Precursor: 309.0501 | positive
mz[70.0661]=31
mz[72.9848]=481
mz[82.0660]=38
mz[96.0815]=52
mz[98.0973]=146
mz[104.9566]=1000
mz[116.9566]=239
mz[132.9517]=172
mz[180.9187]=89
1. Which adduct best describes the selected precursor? [M+H]+
2. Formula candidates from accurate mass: C7H18FN2O4PS2 (-0.5 ppm), C11H17ClN2O2S2 (+2.7 ppm), C13H15ClF2O2S (-6.9 ppm), C11H12Cl2F2N4 (+6.9 ppm); 85 CHNOPSFCl formulas within 10 ppm
3. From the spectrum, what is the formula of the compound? C11H17ClN2O2S2
4. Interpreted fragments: 116.9566 C4H2ClS+; 98.0973 C6H12N+; 72.9848 CHN2S+
5. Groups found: primary amine; sulfonamide; piperidine; thiophene; aryl chloride
6. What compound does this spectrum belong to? 1-{1-[(5-chlorothiophen-2-yl)sulfonyl]-3-methylpiperidin-2-yl}methanamine
7. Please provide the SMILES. CC1CCCN(S(=O)(=O)c2ccc(Cl)s2)C1CN
8. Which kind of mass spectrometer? Bruker timsTOF Pro 2
9. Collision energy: 60 eV
10. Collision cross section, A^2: 169.2
